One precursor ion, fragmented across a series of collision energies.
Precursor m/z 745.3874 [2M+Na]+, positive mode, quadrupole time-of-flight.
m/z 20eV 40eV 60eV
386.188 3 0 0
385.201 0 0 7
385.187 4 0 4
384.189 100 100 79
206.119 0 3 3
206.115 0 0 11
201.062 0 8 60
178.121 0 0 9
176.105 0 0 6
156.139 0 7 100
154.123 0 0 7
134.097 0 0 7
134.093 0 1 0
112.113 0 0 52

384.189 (C19H27N3NaO4+) dominates at low energy and 156.139 (C9H18NO+) at high energy.
Q: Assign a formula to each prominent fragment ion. 384.189 C19H27N3NaO4+, 156.139 C9H18NO+, 112.113 C7H14N+. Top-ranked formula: C19H27N3O4. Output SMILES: COc1cc(OC)ccc1-c1noc(CN2CCCCCC2CCO)n1.
